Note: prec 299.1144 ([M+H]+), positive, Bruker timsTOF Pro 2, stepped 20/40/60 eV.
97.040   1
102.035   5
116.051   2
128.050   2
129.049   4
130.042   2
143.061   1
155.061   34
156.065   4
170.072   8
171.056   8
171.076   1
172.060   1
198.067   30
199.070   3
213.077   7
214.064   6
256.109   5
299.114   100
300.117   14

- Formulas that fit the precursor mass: C15H14N4O3 (+1.8 ppm), C14H19ClN2O3 (-4.3 ppm), C9H15N8O2P (+5.3 ppm), C15H17ClF2N2 (+7.7 ppm), C10H20F2N4S2 (-8.8 ppm); 38 CHNOPSFCl formulas within 10 ppm
- Which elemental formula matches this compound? C15H14N4O3
- Tentative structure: CCOCc1nc(-c2ccc(Oc3ncccn3)cc2)no1
